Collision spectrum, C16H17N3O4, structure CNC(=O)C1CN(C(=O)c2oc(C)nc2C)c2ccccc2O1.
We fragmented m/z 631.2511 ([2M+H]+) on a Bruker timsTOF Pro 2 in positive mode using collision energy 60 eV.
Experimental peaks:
m/z: 207.112 191.083 134.061 124.040 96.045 93.034 68.050
abundance: 6 17 42 100 54 4 4
ann: - [C10H11N2O2+] [C8H8NO+] [C6H6NO2+] [C5H6NO+] [C6H5O+] [C4H6N+]
